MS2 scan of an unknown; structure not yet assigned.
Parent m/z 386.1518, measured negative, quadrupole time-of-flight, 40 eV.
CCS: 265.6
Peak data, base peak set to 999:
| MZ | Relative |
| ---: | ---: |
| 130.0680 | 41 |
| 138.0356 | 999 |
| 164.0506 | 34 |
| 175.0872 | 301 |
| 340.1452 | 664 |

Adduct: [M+HCOO]-
Neutral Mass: 341.1540
Precursor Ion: C20H21FN3O4-
Fragments: 340.1452 C19H19FN3O2-; 175.0872 C10H11N2O-; 138.0356 C7H5FNO-
Neutral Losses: CH2O2 (formic acid from the adduct) to 340.1452
Formula: C19H20FN3O2
Rdbe: 11
Groups: amide; benzene ring; pyridine; aryl fluoride
Smiles: Cc1nc(C2CC2)ccc1C(=O)NCCNC(=O)c1ccc(F)cc1
